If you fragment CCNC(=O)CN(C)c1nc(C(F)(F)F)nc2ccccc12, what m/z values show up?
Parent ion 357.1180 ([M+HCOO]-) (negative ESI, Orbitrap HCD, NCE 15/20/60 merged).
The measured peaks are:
44.9977 69
68.9951 5 CF3-
127.0305 3 C8H3N2-
161.0325 6
225.0512 11
240.0754 44 C11H9F3N3-
251.0824 5
311.1116 100 C14H14F3N4O-
